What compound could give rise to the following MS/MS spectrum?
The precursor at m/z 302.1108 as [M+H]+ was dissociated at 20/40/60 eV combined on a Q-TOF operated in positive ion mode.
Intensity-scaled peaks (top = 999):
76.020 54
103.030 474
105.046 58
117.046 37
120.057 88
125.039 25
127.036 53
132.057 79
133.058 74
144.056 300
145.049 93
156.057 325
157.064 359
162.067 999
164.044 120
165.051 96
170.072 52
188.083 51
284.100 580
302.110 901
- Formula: C16H13F2N3O
- Connectivity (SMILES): N#Cc1ccnc(N2CC(O)CC2c2cc(F)ccc2F)c1
